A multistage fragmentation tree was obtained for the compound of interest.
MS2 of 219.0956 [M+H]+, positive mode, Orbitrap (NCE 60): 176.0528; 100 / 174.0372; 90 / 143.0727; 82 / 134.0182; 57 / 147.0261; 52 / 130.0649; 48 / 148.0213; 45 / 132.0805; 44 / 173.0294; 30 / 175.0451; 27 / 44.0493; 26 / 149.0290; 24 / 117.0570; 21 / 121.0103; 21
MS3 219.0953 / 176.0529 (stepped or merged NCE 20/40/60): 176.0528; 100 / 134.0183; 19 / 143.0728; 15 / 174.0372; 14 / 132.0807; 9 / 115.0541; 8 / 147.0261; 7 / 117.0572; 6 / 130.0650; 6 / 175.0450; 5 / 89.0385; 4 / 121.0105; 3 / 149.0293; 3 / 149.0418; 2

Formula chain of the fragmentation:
C12H15N2S+, minus C2H5N gives C10H10NS+
FORMULA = C12H14N2S
SMILES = c1cc(N2CCNCC2)c2ccsc2c1
